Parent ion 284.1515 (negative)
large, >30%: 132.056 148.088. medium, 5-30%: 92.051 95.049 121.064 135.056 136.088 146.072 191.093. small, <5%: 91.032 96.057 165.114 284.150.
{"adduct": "[M-H]-", "neutral_mass": "285.1590", "formula": "C15H19N5O", "precursor_ion": "C15H18N5O-", "fragments": "148.088 C8H10N3-, 135.056 C7H7N2O-, 132.056 C7H6N3-, 95.049 C6H7O-, 92.051 C6H6N-", "groups": "amide, pyridine, piperidine", "smiles": "Cc1ccc(C(=O)N2CCCCC2c2n[nH]c(C)n2)cn1", "instrument": "Bruker timsTOF Pro 2", "collision_energy": "40 eV", "ccs": "172.7"}
